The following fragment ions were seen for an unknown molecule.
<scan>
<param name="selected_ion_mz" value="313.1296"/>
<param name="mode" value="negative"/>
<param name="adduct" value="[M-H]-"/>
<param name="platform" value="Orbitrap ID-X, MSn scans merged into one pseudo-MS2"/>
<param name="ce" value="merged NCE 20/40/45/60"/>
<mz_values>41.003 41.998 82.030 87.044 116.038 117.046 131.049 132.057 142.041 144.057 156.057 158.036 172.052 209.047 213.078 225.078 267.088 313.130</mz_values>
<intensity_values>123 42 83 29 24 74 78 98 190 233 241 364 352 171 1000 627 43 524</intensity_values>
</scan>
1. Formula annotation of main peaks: 225.078 C12H9N4O-; 213.078 C11H9N4O-; 209.047 C11H5N4O-
2. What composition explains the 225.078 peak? C12H9N4O-
3. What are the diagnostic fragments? 41.998 = cyanate
4. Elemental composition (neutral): C16H18N4O3
5. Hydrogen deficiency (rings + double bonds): 10
6. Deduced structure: CCOC(=O)CCc1c(C)[nH]n(-c2nc3ccccc3[nH]2)c1=O
